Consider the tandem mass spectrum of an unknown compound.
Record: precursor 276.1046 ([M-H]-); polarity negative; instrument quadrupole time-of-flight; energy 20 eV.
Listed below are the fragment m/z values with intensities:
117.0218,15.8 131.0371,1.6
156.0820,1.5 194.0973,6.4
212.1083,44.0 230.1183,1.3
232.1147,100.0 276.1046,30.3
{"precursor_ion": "C15H15FNO3-", "fragments": "232.1147 C14H15FNO-; 212.1083 C14H14NO-; 194.0973 C14H12N-; 117.0218 C7H3NO-", "neutral_losses": "CO2 (carbon dioxide) to 232.1147", "formula": "C15H16FNO3", "smiles": "O=C(O)c1ccc(C(=O)NCC2(C3CC3)CC2)c(F)c1"}
